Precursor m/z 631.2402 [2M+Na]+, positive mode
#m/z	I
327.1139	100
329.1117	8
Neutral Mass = 304.1245
Formula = C16H20N2O2S
Instrument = Bruker timsTOF Pro 2
Collision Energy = 20/40/60 eV combined
Ccs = 239.5
